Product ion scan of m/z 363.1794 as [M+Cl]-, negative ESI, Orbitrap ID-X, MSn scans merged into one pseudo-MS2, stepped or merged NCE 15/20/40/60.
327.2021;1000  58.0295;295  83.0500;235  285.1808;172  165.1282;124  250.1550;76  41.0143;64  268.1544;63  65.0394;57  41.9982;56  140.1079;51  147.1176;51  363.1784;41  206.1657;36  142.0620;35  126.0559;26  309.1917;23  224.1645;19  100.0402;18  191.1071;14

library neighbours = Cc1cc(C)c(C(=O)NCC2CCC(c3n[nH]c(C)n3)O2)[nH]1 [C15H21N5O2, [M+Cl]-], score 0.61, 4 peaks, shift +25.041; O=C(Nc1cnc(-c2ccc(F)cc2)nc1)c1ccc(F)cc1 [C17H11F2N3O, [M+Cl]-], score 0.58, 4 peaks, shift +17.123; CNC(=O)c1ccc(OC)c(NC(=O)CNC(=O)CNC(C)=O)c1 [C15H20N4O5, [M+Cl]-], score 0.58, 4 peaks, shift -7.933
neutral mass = 328.2111
formula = C15H28N4O4
rdbe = 4
groups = carboxylic acid, amide, alcohol, guanidine
smiles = CCC(CC)C(NC(C)=O)C1C(N=C(N)N)CC(C(=O)O)C1O
name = Peramivir
